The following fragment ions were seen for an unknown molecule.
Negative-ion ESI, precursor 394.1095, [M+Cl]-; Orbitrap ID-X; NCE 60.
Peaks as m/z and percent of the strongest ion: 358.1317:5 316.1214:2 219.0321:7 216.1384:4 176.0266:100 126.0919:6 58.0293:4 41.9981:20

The [M+Cl]- assignment implies a neutral mass of 394.1095 - 34.9694 = 359.1401 Da.
For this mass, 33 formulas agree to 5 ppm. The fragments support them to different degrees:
C19H22ClN3O2 +0.1 ppm, 100%
C18H22N3O3P +0.6 ppm, 100%
C17H18FN5O3 +2.0 ppm, 100%
C10H26N5O5PS +2.4 ppm, 100%
Spectrum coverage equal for C19H22ClN3O2 and C18H22N3O3P. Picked C19H22ClN3O2, +0.1 ppm, RDBE 10.
Assigned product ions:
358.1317 C19H21ClN3O2-, loss of hydrogen chloride (ClH)
219.0321 C11H8ClN2O-, loss of C8H14ClNO
176.0266 C10H7ClN-, loss of C9H15ClN2O2
126.0919 C7H12NO-, loss of C12H10Cl2N2O
58.0293 C2H4NO-, loss of C17H18Cl2N2O
41.9981 CNO-, loss of C18H22Cl2N2O; cyanate
Bond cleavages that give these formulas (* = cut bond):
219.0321 *NC(=O)c1cc(-c2ccc(Cl)cc2)c[nH]1
176.0266 *c1cc(-c2ccc(Cl)cc2)c[nH]1
58.0293 *NC(C)=O
Answer: 4-(4-chlorophenyl)-N-(4-acetamidocyclohexyl)-1H-pyrrole-2-carboxamide; C19H22ClN3O2; CC(=O)NC1CCC(NC(=O)c2cc(-c3ccc(Cl)cc3)c[nH]2)CC1
